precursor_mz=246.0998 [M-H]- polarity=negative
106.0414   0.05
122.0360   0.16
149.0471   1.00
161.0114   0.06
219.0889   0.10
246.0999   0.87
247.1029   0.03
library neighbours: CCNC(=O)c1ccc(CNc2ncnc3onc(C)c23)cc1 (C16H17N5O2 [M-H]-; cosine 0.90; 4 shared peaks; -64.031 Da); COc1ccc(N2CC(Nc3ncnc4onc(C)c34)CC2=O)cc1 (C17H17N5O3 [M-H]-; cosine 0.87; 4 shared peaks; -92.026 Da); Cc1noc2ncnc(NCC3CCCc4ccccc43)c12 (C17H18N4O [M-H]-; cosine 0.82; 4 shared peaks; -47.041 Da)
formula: C11H13N5O2
fragments: 219.0889 C10H11N4O2-; 149.0471 C6H5N4O-; 122.0360 C5H4N3O-; 106.0414 C5H4N3-
neutral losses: CHN (hydrogen cyanide) to 219.0889
groups: amide, pyrimidine
smiles: C(C(N)=O)N(c1ncnc2onc(C)c12)C1CC1
instrument: Bruker timsTOF Pro 2
collision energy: 20 eV
ccs: 155.7
